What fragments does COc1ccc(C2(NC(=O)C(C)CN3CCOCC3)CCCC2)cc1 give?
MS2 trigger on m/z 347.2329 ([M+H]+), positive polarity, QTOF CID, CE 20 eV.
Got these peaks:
+++ above 30% of base peak: m/z 173.129 [C8H17N2O2+] / 175.112 [C12H15O+]
++ 5-30%: m/z 100.076 [C5H10NO+] / 347.233 [C20H31N2O3+]
+ below 5%: m/z 121.065 [C8H9O+]
CCS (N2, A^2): 183.2
